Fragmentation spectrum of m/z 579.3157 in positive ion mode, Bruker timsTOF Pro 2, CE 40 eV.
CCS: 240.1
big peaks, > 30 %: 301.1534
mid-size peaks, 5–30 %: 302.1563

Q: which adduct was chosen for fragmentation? [2M+Na]+
Molecular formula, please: C15H22N2O3
Assign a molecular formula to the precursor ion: C30H44N4NaO6+
